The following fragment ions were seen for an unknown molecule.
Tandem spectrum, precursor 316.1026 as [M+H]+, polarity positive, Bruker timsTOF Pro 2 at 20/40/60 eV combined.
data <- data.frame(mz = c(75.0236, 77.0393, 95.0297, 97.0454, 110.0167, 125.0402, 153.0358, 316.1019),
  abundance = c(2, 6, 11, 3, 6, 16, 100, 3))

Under [M+H]+, neutral M equals 316.1026 - 1.0073 = 315.0953 Da.
Elemental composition C14H18FNO4S (+4.0 ppm, RDBE 6), picked from 45 formulas within 10 ppm.
Fragment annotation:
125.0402 C7H6FO+, loss of C7H13NO3S
110.0167 C6H3FO+, loss of C8H16NO3S
95.0297 C6H4F+, loss of C8H15NO4S
Substructure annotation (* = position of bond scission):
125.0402 *c1ccc(F)c(OC)c1
110.0167 *Oc1cc(*)ccc1F
95.0297 *c1ccc(F)c(*)c1
Taken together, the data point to COc1cc(C(=O)N(C)CC2CCS(=O)(=O)C2)ccc1F (C14H18FNO4S).
